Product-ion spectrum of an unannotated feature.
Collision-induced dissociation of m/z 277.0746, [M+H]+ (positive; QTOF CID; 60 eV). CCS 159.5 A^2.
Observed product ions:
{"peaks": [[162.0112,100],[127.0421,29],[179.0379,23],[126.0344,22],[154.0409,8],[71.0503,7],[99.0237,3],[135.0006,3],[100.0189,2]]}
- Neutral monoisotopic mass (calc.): 276.0666
- formula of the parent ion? C14H14ClN2O2+
- Assign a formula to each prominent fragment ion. 179.0379 C9H8ClN2+, 162.0112 C9H5ClN+, 127.0421 C9H5N+
- Assign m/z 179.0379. C9H8ClN2+
- Neutral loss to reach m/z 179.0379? C5H6O2
- What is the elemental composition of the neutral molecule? C14H13ClN2O2
- Determine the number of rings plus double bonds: 9
- Contained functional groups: amide, benzene ring, pyridine, aryl chloride
- Structure, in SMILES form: O=C(Nc1cc(Cl)c2ccccc2n1)C1CCCO1
- State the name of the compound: N-(4-chloroquinolin-2-yl)oxolane-2-carboxamide
